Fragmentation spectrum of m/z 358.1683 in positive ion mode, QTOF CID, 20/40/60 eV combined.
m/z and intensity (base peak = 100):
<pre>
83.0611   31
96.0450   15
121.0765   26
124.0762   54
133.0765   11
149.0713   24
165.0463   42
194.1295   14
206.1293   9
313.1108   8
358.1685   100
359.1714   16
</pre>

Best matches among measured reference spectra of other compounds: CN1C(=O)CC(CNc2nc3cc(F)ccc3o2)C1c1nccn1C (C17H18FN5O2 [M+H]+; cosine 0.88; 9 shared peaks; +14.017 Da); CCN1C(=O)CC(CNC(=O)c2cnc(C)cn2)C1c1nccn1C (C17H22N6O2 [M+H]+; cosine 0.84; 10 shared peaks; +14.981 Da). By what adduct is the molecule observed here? [M+H]+. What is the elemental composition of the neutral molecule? C18H20FN5O2. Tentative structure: CCN1C(=O)CC(CNc2nc3cc(F)ccc3o2)C1c1nccn1C.
